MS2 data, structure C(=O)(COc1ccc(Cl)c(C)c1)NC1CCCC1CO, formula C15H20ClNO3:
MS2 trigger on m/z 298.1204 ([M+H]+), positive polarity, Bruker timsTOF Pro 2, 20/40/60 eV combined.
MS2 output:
280.1101 (999) [C15H19ClNO2+] 125.0161 (733) [C7H6Cl+] 155.0267 (665) [C8H8ClO+] 200.0479 (489) [C9H11ClNO2+] 298.1214 (443) [C15H21ClNO3+] 81.0704 (283) [C6H9+] 139.1001 (179) [C8H13NO+] 91.0547 (163) [C7H7+] 110.0972 (144) [C7H12N+] 127.0319 (141) [C7H8Cl+] 89.0390 (130) [C7H5+] 79.0546 (110) [C6H7+] 143.0269 (103) [C7H8ClO+] 98.0971 (75) [C6H12N+] 99.0001 (74) [C5H4Cl+]
